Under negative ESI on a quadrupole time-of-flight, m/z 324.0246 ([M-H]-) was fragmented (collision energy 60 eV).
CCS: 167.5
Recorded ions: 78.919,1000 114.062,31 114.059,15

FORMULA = C14H16BrNO3
SMILES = O=C(O)C1CCN(C(=O)CCc2ccccc2Br)C1
